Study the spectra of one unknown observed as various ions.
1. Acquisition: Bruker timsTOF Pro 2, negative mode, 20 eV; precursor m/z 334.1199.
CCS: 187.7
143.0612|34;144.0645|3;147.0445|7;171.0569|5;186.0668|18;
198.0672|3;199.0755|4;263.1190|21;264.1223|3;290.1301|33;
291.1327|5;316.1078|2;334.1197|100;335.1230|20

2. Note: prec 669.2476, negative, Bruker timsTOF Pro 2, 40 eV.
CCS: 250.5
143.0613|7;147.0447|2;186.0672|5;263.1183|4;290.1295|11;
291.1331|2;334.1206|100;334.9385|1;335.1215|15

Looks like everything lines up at 335.1272 from 334.1199 as [M-H]-; 335.1274 from 669.2476 as [2M-H]- neutral.
1. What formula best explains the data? C19H17N3O3
2. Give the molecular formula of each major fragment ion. from the [2M-H]- precursor, 334.1206 C19H16N3O3-; 290.1295 C18H16N3O-; 186.0672 C10H8N3O-; 143.0613 C9H7N2-
3. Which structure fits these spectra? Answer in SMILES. O=C(NC(Cc1ccccc1)C(=O)O)c1cnn(-c2ccccc2)c1
